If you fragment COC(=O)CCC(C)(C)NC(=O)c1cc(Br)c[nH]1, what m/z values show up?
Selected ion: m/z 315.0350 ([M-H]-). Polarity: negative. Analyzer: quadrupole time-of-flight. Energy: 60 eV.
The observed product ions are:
strong (>30%): 78.920 [Br-] 96.046 [C5H6NO-] 143.945 [C4H3BrN-] 112.077 [C6H10NO-]
weak (<5%): 168.940 [C5H2BrN2-]
CCS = 169.8
